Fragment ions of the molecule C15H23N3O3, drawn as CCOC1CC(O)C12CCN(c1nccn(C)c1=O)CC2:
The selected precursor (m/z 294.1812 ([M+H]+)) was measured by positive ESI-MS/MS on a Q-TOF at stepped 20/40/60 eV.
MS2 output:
77.039 [6] "C6H5+"
79.054 [5] "C6H7+"
83.061 [7] "C4H7N2+"
105.070 [6] "C8H9+"
109.040 [5] "C5H5N2O+"
111.056 [20] "C5H7N2O+"
126.067 [10] "C5H8N3O+"
138.067 [76] "C6H8N3O+"
152.082 [7] "C7H10N3O+"
164.082 [3] "C8H10N3O+"
188.082 [3] "C10H10N3O+"
204.114 [7] "C11H14N3O+"
230.129 [12] "C13H16N3O+"
248.140 [7] "C13H18N3O2+"
276.172 [4] "C15H22N3O2+"
294.182 [100] "C15H24N3O3+"
CCS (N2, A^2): 168.8
